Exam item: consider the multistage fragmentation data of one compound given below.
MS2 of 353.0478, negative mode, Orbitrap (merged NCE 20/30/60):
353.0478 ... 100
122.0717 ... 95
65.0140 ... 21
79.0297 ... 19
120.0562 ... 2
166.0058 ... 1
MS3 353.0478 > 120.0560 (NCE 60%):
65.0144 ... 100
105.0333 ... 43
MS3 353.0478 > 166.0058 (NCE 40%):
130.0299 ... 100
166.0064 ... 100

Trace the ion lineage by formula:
C14H14ClN4O3S- -(C8H8ClNO3S)-> C6H6N3-
C14H14ClN4O3S- -(C6H9N3O2S)-> C8H5ClNO-
ADDUCT: [M-H]-
FORMULA: C14H15ClN4O3S
SMILES: Cc1ccc(Cl)cc1NC(=O)c1cc2n(n1)CCN(C)S2(=O)=O
